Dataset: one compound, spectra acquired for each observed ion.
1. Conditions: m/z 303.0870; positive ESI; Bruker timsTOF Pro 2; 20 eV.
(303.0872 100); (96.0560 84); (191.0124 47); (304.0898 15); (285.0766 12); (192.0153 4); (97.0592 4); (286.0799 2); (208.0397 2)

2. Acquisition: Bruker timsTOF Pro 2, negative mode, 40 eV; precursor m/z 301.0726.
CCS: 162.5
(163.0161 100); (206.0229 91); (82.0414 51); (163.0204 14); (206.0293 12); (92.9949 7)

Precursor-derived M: 302.0797 from 303.0870 as [M+H]+; 302.0799 from 301.0726 as [M-H]-.
Empirical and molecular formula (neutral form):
C12H10F4N4O
Which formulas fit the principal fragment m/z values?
from the [M-H]- precursor, 163.0161 C7H3F4-, 82.0414 C3H4N3-
Assigned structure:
Cc1nc(CNC(=O)c2ccc(F)c(C(F)(F)F)c2)n[nH]1
